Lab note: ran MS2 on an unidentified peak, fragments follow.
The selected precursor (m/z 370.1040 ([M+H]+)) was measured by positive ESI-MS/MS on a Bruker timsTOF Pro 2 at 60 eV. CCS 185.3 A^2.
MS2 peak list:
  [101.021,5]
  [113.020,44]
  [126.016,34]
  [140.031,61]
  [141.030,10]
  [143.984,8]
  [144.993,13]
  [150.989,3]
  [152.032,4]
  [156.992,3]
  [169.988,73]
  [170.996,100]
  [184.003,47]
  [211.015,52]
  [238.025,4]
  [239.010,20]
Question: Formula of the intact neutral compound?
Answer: C16H17F2N3O3S
Question: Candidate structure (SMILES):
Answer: COCC1CN(C(=O)c2csc(Nc3cc(F)cc(F)c3)n2)CCO1
